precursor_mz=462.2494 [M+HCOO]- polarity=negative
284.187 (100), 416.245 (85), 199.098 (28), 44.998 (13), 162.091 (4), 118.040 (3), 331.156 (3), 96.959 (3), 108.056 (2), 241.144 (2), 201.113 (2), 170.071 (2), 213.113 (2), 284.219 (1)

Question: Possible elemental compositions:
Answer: C24H35NO5 (-0.8 ppm), C19H38F3NO3S (-3.0 ppm), C13H37ClN9O2P (+3.7 ppm), C25H31N5O (-4.0 ppm); 23 CHNOPSFCl formulas within 5 ppm
Question: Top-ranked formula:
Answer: C25H31N5O
Question: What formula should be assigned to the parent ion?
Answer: C26H32N5O3-
Question: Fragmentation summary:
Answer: 284.187 C16H22N5-, 199.098 C11H11N4-, 162.091 C10H12NO-, 118.040 C6H4N3-
Question: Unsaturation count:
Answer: 13
Question: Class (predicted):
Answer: Piperidines
Question: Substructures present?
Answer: amide, benzene ring, pyridine, piperidine
Question: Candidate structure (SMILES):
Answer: O=C(CCc1ccccc1)N1CCCC2(C1)Nc1cccnc1N=C2NC1CCCC1
Question: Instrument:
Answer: Orbitrap ID-X
Question: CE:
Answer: merged NCE 15/20/60
